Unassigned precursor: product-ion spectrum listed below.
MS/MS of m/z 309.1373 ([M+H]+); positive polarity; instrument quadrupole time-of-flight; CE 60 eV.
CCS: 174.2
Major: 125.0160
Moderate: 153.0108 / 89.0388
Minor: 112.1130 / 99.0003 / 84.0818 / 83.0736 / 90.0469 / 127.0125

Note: [M+H]+ assumed; M = 309.1373 - 1.0073 = 308.1300 Da.
Of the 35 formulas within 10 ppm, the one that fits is C16H21ClN2O2 (+2.8 ppm, RDBE 7).
Observed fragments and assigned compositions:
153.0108 C8H6ClO+, loss of C8H16N2O
125.0160 C7H6Cl+, loss of C9H16N2O2; chlorobenzyl
112.1130 C7H14N+, loss of C9H8ClNO2
99.0003 C5H4Cl+, loss of C11H18N2O2
89.0388 C7H5+, loss of C9H17ClN2O2
Fragment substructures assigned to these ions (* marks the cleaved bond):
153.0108 *C1Cc2cc(Cl)ccc2O1
125.0160 *Cc1cc(Cl)ccc1*
Note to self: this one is CC(N)C1CCCN(C(=O)C2Cc3cc(Cl)ccc3O2)C1, C16H21ClN2O2.
Stereo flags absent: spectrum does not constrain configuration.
